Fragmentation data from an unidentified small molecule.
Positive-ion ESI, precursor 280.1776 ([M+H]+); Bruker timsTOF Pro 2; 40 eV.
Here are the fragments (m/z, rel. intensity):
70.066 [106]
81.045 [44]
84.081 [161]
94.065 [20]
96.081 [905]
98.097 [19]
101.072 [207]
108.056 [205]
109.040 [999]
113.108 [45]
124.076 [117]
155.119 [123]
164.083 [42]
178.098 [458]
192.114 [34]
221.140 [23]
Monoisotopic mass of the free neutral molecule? 279.1695
Formula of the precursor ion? C13H22N5O2+
Which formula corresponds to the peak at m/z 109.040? C5H5N2O+
Substructure-indicative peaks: 84.081 = tetrahydropyridinium (piperidine type)
Suggest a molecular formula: C13H21N5O2
Calculate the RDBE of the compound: 6
What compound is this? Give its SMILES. CNC(=O)CN1CCC(NC(=O)c2c[nH]c(C)n2)CC1
Proper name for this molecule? 2-methyl-N-{1-[(methylcarbamoyl)methyl]piperidin-4-yl}-1H-imidazole-4-carboxamide
